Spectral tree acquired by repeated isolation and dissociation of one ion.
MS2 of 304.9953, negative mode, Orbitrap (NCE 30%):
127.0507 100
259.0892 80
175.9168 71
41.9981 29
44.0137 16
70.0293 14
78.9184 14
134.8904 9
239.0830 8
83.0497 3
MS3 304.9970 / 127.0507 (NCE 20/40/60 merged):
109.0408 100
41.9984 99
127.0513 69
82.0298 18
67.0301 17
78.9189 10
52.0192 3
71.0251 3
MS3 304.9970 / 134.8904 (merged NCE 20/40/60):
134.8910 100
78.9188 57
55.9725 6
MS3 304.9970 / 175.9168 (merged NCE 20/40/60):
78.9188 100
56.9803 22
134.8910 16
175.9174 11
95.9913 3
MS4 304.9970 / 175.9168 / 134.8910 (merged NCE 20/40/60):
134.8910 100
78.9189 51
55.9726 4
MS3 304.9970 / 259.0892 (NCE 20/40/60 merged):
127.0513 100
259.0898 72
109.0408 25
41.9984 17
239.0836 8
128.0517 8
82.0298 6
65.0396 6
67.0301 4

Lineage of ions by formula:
C10H14BrN2O2S-, minus C6H11NO2 gives C4H3BrNS-, minus C2H3N gives C2BrS-
1. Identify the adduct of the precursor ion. [M-H]-
2. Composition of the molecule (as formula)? C10H15BrN2O2S
3. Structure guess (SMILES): Cc1nsc(Br)c1C(=O)NC(C)CC(C)O
